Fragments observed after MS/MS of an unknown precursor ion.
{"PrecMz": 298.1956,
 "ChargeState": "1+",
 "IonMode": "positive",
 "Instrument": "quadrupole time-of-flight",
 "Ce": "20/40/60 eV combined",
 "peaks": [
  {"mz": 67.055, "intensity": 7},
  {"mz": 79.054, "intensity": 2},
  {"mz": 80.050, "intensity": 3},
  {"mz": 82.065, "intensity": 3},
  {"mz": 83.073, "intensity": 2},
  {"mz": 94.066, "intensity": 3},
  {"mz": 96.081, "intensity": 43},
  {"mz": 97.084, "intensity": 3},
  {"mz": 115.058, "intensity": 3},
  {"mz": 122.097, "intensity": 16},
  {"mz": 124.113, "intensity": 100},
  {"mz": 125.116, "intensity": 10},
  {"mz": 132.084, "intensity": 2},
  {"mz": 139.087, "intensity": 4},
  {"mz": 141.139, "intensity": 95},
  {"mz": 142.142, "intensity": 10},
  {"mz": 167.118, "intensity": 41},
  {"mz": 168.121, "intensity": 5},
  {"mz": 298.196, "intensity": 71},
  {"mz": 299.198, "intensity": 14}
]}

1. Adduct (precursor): [M+H]+
2. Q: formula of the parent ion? C15H28N3OS+
3. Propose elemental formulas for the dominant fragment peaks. 167.118 C9H15N2O+; 141.139 C8H17N2+; 124.113 C8H14N+; 122.097 C8H12N+; 96.081 C6H10N+
4. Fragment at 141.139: C8H17N2+
5. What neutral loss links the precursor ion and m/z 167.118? C6H13NS
6. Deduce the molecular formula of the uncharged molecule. C15H27N3OS
7. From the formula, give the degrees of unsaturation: 4
8. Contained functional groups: tertiary amine, urea, thioether, piperidine, pyrrolidine
9. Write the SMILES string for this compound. CSC1CCC(NC(=O)NC2CCN3CCCCC23)C1
